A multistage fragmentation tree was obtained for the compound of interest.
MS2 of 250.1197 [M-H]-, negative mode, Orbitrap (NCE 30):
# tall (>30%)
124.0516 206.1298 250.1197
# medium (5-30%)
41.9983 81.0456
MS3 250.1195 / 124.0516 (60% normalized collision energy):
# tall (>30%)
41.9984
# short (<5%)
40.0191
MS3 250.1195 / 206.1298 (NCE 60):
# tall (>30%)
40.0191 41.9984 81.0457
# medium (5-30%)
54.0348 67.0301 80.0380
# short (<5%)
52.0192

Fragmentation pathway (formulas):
C12H16N3O3-, minus C7H10O2 gives C5H6N3O-
C12H16N3O3-, minus CO2 gives C11H16N3O-
Question: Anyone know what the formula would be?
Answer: C12H17N3O3
Question: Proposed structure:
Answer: n1(C)cnc(C(=O)N2CCCC(C)(C(=O)O)C2)c1
